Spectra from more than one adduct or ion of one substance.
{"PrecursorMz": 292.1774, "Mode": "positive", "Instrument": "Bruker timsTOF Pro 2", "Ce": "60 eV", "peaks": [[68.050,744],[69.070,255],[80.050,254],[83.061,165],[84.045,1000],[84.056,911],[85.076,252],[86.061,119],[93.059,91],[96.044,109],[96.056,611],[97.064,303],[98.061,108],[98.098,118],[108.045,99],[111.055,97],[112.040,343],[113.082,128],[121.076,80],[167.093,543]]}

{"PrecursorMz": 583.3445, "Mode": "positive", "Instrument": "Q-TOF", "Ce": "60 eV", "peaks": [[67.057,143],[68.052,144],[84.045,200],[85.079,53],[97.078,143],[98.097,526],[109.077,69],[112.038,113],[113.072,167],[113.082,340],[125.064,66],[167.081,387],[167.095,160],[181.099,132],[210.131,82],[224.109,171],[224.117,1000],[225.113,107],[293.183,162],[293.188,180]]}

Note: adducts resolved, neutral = 291.1701 from 292.1774 as [M+H]+, 291.1686 from 583.3445 as [2M+H]+.
formula: C14H21N5O2
fragments: from the [M+H]+ precursor, 167.093 C7H11N4O+, 96.056 C4H6N3+, 84.056 C3H6N3+, 84.045 C4H6NO+, 68.050 C4H6N+
smiles: Cn1nncc1CNC(=O)C1CC(=O)N(C2CCCC2)C1
